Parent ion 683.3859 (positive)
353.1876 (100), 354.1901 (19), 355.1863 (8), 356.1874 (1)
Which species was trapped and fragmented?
[2M+Na]+
Enter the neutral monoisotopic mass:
330.1977
What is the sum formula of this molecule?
C16H30N2O3S
MS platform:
Bruker timsTOF Pro 2
Energy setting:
40 eV
Collision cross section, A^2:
264.2
